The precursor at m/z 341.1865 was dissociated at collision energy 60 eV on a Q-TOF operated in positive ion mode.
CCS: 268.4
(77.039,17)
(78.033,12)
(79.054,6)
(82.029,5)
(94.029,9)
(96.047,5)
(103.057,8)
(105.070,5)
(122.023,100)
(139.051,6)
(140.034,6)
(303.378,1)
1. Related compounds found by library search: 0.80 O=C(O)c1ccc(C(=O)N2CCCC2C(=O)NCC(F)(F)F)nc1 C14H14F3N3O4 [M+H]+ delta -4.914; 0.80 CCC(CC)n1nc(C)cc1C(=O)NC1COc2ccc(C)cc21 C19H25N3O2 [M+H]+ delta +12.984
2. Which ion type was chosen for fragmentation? [M+H]+
3. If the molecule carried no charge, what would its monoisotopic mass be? 340.1787
4. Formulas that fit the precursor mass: C20H24N2O3 (+1.6 ppm), C18H26F2N2S (+2.2 ppm), C13H29N2O6P (+8.5 ppm); 42 CHNOPSFCl formulas within 10 ppm
5. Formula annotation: C20H24N2O3
6. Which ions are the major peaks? 139.051 C6H7N2O2+, 122.023 C6H4NO2+, 105.070 C8H9+, 96.047 C5H6NO+, 94.029 C5H4NO+, 79.054 C6H7+, 78.033 C5H4N+, 77.039 C6H5+
7. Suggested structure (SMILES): CC(Oc1ccc(C(=O)NCCC2CCCO2)cn1)c1ccccc1
